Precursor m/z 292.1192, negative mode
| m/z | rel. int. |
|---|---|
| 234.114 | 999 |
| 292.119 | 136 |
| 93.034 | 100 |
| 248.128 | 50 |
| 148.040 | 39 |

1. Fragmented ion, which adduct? [M-H]-
2. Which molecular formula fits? C15H19NO5
3. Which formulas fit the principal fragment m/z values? 248.128 C14H18NO3-; 234.114 C13H16NO3-; 148.040 C8H6NO2-; 93.034 C6H5O-
4. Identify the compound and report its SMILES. O=C(O)COc1cccc(C(=O)NCC2CCCOC2)c1
5. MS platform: Bruker timsTOF Pro 2
6. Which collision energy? stepped 20/40/60 eV
7. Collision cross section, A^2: 179.2
